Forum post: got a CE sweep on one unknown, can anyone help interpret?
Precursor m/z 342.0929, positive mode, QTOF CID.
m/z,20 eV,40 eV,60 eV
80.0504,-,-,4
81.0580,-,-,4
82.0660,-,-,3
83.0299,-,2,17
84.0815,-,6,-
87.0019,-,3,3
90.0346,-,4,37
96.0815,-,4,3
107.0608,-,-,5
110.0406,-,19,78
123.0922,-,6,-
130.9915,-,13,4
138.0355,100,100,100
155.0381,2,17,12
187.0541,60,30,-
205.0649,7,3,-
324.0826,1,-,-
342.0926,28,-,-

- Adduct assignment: [M+H]+
- Which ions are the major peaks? 187.0541 C7H11N2O2S+, 138.0355 C7H5FNO+, 130.9915 C3H3N2O2S+, 110.0406 C6H5FN+
- From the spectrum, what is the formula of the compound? C14H16FN3O4S
- SMILES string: c1cc(NS(=O)(=O)c2cn(CC(C)C)cn2)c(F)cc1C(=O)O
